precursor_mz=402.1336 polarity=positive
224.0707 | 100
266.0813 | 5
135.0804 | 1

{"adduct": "[M+H]+", "neutral_mass": "401.1263", "formula": "C24H19NO5", "smiles": "CC(=O)Oc1ccc(C2(c3ccc(OC(C)=O)cc3)C(=O)Nc3ccccc32)cc1", "name": "Oxyphenisatin acetate", "instrument": "Orbitrap ID-X", "collision_energy": "NCE 20%"}
